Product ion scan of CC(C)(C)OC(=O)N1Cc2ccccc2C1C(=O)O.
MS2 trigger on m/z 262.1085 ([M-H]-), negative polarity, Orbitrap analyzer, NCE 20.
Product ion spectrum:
57.034:4 73.065:49 116.050:100 117.055:5 132.045:7 133.051:2 144.045:16 162.055:5 218.117:10 233.105:3 262.107:3
